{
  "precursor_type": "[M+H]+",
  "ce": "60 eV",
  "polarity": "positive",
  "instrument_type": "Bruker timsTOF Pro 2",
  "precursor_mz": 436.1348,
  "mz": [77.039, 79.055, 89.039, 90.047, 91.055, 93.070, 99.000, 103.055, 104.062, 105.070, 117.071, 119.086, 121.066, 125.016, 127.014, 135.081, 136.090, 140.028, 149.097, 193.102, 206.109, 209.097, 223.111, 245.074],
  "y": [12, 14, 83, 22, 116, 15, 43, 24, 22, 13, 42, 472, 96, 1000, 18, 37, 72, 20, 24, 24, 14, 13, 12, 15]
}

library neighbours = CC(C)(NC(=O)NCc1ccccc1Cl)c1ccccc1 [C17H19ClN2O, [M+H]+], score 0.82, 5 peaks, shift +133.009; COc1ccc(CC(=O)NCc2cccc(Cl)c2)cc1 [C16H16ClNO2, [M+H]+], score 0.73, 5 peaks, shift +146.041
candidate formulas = C21H18FN7OS (-0.5 ppm), C22H26ClNO4S (+1.0 ppm), C13H22F4N5O5P (-4.5 ppm), C13H25ClF2N5O5P (+5.8 ppm); 215 CHNOPSFCl formulas within 10 ppm
formula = C22H26ClNO4S
fragments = 125.016 C7H6Cl+, 119.086 C9H11+, 91.055 C7H7+
smiles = Cc1cc(C)c(OCC(=O)N(Cc2cccc(Cl)c2)C2CCS(=O)(=O)C2)c(C)c1
